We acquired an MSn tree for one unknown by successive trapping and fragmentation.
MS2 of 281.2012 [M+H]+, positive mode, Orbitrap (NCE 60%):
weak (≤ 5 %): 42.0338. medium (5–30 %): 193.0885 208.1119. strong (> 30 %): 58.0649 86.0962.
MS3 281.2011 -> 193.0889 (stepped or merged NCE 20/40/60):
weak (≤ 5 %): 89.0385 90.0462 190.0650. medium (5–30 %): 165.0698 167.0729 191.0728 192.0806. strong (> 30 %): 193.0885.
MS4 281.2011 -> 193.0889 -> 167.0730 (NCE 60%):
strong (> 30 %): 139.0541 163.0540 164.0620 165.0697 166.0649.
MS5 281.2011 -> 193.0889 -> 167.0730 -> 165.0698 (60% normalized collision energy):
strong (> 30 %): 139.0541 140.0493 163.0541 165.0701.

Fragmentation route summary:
C19H25N2+ -(C5H14N)-> C14H11N+ -(C2H2)-> C12H9N+
1. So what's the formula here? C19H24N2
2. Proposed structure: c1cccc2c1CCc1ccccc1N2CCCN(C)C
3. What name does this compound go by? imipramine
